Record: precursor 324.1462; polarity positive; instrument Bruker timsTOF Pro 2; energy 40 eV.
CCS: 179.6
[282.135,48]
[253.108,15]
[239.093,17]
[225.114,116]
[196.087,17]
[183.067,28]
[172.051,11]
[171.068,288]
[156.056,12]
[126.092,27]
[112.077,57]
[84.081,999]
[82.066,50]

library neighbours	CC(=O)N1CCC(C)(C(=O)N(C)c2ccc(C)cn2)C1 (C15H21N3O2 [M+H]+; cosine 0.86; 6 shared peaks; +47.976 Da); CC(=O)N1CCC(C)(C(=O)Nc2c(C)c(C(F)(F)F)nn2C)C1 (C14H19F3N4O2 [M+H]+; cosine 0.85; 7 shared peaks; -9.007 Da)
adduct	[M+H]+
formula	C17H17N5O2
fragments	225.114 C13H13N4+; 171.068 C9H7N4+; 112.077 C6H10NO+; 84.081 C5H10N+; 82.066 C5H8N+
rdbe	12
groups	amide; benzene ring; pyrrolidine
smiles	CC(=O)N1CCC(C)(c2nc(-c3ccc4nccnc4c3)no2)C1
